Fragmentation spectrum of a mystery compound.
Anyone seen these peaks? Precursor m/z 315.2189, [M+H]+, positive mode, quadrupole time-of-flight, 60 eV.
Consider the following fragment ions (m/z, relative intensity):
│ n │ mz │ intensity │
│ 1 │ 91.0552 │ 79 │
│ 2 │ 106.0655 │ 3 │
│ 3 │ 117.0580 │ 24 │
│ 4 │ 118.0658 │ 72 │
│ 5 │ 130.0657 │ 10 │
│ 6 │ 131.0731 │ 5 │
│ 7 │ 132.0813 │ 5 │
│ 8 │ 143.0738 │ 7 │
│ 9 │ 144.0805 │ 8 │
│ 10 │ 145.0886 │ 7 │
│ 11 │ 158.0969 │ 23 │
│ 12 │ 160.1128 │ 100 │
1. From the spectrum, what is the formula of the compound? C18H26N4O
2. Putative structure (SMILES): CCc1nnc(C(C)N(C)Cc2ccccc2N2CCCC2)o1
3. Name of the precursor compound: [1-(5-ethyl-1,3,4-oxadiazol-2-yl)ethyl](methyl){[2-(pyrrolidin-1-yl)phenyl]methyl}amine
